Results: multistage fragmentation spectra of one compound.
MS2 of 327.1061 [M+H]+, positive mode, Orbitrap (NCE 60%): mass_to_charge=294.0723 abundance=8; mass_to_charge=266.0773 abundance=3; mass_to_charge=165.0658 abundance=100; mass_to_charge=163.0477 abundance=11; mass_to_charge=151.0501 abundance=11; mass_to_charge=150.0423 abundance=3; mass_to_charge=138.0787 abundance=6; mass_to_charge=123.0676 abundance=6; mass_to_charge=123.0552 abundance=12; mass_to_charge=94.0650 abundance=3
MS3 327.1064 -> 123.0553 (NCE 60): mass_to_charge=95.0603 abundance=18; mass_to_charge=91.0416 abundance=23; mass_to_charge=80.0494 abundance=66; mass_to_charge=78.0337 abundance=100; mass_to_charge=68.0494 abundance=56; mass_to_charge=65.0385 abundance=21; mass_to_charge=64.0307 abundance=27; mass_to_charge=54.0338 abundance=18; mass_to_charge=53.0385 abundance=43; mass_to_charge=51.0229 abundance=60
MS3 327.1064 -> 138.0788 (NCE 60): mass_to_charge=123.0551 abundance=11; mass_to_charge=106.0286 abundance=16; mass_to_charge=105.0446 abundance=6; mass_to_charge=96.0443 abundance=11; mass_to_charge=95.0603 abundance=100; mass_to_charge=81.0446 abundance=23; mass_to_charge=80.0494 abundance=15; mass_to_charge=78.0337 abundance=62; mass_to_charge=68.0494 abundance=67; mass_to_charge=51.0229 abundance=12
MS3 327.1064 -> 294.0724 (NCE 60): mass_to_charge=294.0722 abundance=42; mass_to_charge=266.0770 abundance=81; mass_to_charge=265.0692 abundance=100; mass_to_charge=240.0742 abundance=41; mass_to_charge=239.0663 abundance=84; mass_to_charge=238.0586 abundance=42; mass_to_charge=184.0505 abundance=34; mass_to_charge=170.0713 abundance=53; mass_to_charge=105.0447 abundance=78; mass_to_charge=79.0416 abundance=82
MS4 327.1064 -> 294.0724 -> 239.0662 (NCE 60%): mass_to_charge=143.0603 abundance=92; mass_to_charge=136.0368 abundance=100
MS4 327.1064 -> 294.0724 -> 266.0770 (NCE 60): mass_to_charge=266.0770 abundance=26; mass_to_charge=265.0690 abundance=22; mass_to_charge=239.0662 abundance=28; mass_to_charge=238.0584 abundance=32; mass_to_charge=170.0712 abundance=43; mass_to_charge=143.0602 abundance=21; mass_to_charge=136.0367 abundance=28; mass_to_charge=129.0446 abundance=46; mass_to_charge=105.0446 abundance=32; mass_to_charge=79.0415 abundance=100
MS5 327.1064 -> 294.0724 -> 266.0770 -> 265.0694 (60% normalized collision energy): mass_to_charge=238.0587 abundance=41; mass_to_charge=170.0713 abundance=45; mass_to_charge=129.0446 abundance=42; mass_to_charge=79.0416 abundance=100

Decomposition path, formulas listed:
C14H14F3N4O2+ -(C8H7F3N2O)-> C6H7N2O+
C14H14F3N4O2+ -(C7H4F3N2O)-> C7H10N2O+
C14H14F3N4O2+ -(CH5O)-> C13H9F3N4O+ -(C2HNO)-> C11H8F3N3+
C14H14F3N4O2+ -(CH5O)-> C13H9F3N4O+ -(CO)-> C12H9F3N4+ -(H)-> C12H8F3N4+
Q: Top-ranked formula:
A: C14H13F3N4O2
Q: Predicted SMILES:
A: COc1cc(CNC(=O)c2cc(C(F)(F)F)nc(C)n2)ccn1
Q: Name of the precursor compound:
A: N-[(2-Methoxypyridin-4-yl)methyl]-2-methyl-6-(trifluoromethyl)pyrimidine-4-carboxamide
